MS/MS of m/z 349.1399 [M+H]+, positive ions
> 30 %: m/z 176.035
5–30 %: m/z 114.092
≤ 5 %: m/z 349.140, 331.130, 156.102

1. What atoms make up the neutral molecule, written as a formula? C17H20N2O6
2. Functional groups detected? carboxylic acid; amide; lactam; benzene ring
3. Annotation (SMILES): c12cc(C(=O)N(CCC(=O)O)C3CCOCC3)ccc1NC(=O)CO2
4. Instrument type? Bruker timsTOF Pro 2
5. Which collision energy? 20 eV
6. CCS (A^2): 182.7
